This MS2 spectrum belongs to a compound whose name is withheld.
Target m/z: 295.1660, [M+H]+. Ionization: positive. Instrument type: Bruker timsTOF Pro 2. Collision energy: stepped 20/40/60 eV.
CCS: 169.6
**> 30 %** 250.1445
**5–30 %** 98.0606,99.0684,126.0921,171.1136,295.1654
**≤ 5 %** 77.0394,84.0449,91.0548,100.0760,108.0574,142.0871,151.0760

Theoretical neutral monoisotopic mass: 294.1580
Formula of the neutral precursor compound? C15H22N2O4
Structure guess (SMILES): NC(=O)C1C(C)OCCN1CCOc1cccc(OC)c1
What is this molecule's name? (2R,3S)-4-[2-(3-methoxyphenoxy)ethyl]-2-methylmorpholine-3-carboxamide
